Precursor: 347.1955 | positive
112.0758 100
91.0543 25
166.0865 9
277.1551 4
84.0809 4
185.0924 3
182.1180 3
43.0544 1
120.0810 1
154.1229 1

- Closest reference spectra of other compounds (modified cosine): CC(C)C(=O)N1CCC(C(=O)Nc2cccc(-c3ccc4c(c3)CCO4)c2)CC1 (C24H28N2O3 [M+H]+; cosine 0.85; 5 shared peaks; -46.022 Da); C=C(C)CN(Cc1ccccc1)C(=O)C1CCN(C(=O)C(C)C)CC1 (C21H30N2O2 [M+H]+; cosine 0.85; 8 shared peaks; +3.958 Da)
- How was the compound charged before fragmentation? [M+H]+
- From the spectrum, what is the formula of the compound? C19H26N2O4
- Which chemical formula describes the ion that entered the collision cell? C19H27N2O4+
- Loss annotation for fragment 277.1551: C4H6O
- Any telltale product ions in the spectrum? 91.0543 = benzyl/tropylium; 84.0809 = tetrahydropyridinium (piperidine type)
- Annotated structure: CC(C)C(=O)N1CCC(C(=O)N(CC(=O)O)Cc2ccccc2)CC1
- MS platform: Orbitrap ID-X
- Energy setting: NCE 30%
